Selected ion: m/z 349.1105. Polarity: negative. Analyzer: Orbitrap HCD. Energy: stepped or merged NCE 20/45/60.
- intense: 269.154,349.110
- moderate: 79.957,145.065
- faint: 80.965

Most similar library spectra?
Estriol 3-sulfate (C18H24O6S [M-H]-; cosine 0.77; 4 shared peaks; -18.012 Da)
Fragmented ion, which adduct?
[M-H]-
Neutral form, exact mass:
350.1188
Formula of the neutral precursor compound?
C18H22O5S
Substructure-indicative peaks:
79.957 = SO3 radical anion
Metabolite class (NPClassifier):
Terpenoids / Steroids / Estrane steroids
Predicted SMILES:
CC12CCC3c4ccc(OS(=O)(=O)O)cc4CCC3C1CCC2=O
Known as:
Estrone sulfate
Source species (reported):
Homo sapiens
